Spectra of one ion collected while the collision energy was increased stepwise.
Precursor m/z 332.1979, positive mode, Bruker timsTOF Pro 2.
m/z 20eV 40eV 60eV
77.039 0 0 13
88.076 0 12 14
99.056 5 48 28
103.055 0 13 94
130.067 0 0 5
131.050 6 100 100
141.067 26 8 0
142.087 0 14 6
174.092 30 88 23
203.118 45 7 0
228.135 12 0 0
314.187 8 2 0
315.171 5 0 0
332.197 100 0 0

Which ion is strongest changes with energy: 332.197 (C18H26N3O3+) at the low end, 131.050 (C9H7O+) at the high end.
Which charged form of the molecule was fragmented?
[M+H]+
Identify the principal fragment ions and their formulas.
228.135 C10H18N3O3+; 203.118 C12H15N2O+; 174.092 C11H12NO+; 142.087 C7H12NO2+; 141.067 C6H9N2O2+; 131.050 C9H7O+; 103.055 C8H7+; 99.056 C4H7N2O+
Determine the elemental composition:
C18H25N3O3
Annotated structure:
O=C1CC(c2ccccc2)N(CCC(=O)N2CCOCC2)CCN1
Library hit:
1-[3-(morpholin-4-yl)-3-oxopropyl]-7-phenyl-1,4-diazepan-5-one
